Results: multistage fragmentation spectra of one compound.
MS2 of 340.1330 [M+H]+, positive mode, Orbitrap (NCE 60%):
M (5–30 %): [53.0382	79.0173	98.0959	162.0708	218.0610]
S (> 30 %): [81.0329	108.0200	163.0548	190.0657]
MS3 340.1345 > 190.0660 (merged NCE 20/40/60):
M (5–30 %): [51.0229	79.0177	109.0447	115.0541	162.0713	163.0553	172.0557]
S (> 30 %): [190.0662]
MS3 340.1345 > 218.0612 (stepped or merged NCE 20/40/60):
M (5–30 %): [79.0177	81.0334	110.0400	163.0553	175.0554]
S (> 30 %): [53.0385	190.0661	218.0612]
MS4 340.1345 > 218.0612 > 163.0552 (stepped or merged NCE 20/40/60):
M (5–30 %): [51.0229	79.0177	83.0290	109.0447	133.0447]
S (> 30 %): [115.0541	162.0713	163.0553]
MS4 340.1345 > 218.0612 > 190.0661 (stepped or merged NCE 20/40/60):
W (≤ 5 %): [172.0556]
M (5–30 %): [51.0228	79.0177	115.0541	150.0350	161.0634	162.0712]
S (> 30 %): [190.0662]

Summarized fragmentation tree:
C20H19FNO3+ -(C9H10O2)-> C11H9FNO+
C20H19FNO3+ -(C8H10O)-> C12H9FNO2+ -(C2HNO)-> C10H8FO+
C20H19FNO3+ -(C8H10O)-> C12H9FNO2+ -(CO)-> C11H9FNO+
1. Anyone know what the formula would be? C20H18FNO3
2. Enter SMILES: Cc1ccc(OCc2ccc(C(=O)Nc3ccc(F)cc3)o2)cc1C
